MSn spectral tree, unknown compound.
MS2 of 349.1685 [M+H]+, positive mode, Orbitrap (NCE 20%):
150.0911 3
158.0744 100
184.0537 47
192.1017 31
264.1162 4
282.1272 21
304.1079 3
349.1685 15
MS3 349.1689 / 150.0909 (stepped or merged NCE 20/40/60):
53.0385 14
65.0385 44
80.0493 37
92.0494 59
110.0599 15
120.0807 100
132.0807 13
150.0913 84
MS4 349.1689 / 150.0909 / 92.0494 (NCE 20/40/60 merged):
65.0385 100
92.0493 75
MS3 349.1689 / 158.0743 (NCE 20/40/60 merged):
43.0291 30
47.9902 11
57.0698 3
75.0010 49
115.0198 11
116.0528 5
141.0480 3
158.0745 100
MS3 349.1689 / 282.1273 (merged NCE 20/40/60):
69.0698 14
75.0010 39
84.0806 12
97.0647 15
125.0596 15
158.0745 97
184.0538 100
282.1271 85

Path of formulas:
C17H25N4O2S+, minus C8H13N3OS gives C9H12NO+, minus C3H6O gives C6H6N+
C17H25N4O2S+, minus C11H13NO2 gives C6H12N3S+
C17H25N4O2S+, minus C4H5N gives C13H20N3O2S+
formula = C17H24N4O2S
smiles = CC(C)Cc1nnc(NC(=O)CC2(n3cccc3)CCOCC2)s1
name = EiM08-38804
